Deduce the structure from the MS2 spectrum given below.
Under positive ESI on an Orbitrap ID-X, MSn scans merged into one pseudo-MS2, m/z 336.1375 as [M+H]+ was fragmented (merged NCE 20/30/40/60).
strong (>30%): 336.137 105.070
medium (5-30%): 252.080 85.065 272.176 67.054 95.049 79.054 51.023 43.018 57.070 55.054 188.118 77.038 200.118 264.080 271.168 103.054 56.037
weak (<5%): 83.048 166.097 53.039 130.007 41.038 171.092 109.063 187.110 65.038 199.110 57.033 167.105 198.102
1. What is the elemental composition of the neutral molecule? C16H21N3O3S
2. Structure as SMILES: Cc1cccc(CS(=O)(=O)Nc2cnn(C3CCOCC3)c2)c1
